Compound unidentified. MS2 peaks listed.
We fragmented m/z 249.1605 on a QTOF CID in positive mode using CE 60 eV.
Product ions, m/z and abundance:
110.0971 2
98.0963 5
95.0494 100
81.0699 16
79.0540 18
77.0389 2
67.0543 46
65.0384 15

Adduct [M+H]+ -> M = 249.1605 - 1.0073 = 248.1532 Da
formula_candidates=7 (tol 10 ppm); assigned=C14H20N2O2; error=+3.0 ppm; rdbe=6
Proposed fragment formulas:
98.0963 C6H12N+, loss of C8H9NO2
95.0494 C6H7O+, loss of C8H14N2O
81.0699 C6H9+, loss of C8H12N2O2
79.0540 C6H7+, loss of C8H14N2O2
67.0543 C5H7+, loss of C9H14N2O2
65.0384 C5H5+, loss of C9H16N2O2
Everything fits C1(=O)CN(C(=O)C2=CCCC2)C2CCCCC2N1, a C14H20N2O2 molecule.
